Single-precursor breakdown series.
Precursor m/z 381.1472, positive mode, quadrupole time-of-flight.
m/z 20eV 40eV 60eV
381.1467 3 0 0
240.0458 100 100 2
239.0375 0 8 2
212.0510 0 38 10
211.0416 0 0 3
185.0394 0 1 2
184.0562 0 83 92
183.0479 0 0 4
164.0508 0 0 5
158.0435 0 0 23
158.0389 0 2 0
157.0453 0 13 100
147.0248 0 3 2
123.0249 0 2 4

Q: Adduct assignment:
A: [M+H]+
Q: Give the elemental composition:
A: C19H17FN6O2
Q: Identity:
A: 3-(4-fluorophenyl)-N-[1-(1H-1,2,3,4-tetrazol-5-yl)butyl]-2,1-benzoxazole-5-carboxamide
Q: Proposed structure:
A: CCCC(NC(=O)c1ccc2noc(-c3ccc(F)cc3)c2c1)c1nnn[nH]1
